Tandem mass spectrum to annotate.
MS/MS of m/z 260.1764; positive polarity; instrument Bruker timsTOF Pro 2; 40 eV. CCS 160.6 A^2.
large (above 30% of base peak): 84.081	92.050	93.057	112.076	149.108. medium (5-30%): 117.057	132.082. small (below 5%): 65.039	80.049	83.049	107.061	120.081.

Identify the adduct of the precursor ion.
[M+H]+
What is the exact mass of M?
259.1685
State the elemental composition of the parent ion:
C15H22N3O+
Note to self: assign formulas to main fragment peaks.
93.057 C6H7N+, 92.050 C6H6N+, 84.081 C5H10N+
Composition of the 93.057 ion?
C6H7N+
Precursor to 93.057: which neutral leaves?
C9H15N2O
What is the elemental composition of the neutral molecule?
C15H21N3O
Sum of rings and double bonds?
7
Anyone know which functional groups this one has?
amide, secondary amine, pyridine
Resolved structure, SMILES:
CNC1CC(C(=O)N(Cc2ccccn2)C2CC2)C1
